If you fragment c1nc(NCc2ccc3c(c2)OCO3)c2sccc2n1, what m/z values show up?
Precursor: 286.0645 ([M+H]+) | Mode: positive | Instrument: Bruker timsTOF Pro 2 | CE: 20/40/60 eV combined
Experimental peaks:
over 30%: 135.0445 [C8H7O2+] | 5 to 30%: 77.0385 [C6H5+], 105.0336 [C7H5O+], 286.0647 [C14H12N3O2S+] | up to 5%: 79.0541 [C6H7+]
